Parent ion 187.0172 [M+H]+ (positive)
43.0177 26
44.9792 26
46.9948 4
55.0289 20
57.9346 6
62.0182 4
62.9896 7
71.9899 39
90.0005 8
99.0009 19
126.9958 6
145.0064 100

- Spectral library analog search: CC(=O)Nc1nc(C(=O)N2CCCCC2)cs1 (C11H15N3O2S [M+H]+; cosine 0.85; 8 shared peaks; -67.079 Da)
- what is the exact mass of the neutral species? 186.0099
- Which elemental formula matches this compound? C6H6N2O3S
- What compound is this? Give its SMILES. C(=O)(O)c1csc(NC(C)=O)n1
- Instrument: Orbitrap ID-X
- Energy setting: NCE 60%
